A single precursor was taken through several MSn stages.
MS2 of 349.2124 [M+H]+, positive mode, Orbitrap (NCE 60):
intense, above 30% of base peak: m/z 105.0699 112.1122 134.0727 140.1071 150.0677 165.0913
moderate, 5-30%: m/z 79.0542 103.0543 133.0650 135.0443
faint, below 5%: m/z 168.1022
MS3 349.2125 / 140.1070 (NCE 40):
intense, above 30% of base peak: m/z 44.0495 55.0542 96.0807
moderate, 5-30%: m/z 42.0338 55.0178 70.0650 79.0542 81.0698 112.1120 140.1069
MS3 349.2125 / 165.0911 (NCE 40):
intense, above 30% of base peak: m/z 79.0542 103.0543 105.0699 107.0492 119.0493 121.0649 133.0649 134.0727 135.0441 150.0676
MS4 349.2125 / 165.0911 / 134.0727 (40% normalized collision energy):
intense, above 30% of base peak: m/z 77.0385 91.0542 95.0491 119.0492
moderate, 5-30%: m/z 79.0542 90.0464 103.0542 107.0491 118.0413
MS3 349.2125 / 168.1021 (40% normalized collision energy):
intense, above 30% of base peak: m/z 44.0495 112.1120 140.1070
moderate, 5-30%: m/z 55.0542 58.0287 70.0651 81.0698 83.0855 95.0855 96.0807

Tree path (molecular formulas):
C19H29N2O4+, minus C11H15NO3 gives C8H14NO+
C19H29N2O4+, minus C9H16N2O2 gives C10H13O2+, minus CH3O gives C9H10O+
C19H29N2O4+, minus C10H15NO2 gives C9H14NO2+
Formula: C19H28N2O4
Smiles: COc1ccc(C(C)NC(=O)CN2CCCCCCC2=O)cc1OC
